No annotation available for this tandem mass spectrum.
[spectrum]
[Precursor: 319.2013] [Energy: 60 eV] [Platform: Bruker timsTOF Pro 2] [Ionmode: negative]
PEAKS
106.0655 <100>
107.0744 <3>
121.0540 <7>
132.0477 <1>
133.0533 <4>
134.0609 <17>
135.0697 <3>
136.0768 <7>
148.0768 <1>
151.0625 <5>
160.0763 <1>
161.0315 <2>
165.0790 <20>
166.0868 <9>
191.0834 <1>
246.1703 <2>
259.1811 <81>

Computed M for [M-H]-: 319.2013 + 1.0073 = 320.2086
Accurate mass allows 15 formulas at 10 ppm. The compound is C18H28N2O3 (-4.4 ppm, 6 rings plus double bonds).
Assign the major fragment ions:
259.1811 C16H23N2O-, loss of C2H4O2
166.0868 C9H12NO2-, loss of C9H15NO
165.0790 C9H11NO2-, loss of C9H16NO
136.0768 C8H10NO-, loss of C10H17NO2
134.0609 C8H8NO-, loss of C10H19NO2
121.0540 C7H7NO-, loss of C11H20NO2
106.0655 C7H8N-, loss of C11H19NO3
Final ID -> C1CC(C)CN(C(=O)c2[nH]c(CC)c(C(=O)OC)c2C)C(C)C1 | C18H28N2O3
